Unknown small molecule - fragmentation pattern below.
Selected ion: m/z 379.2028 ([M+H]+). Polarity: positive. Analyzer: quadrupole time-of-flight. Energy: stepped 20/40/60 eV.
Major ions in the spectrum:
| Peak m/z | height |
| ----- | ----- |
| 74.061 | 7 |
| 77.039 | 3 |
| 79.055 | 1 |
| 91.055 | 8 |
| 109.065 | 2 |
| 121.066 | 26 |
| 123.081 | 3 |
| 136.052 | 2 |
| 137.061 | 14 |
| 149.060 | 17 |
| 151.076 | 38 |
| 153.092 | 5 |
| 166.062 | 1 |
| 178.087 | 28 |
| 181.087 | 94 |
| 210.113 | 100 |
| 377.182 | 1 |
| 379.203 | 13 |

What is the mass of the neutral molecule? 378.1943
Are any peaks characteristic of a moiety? 91.055 = benzyl/tropylium; 77.039 = phenyl
Anyone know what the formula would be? C23H26N2O3
Inferred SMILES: COCOc1ccc(OC)cc1CN1CC=C(c2c[nH]c3ccccc23)CC1
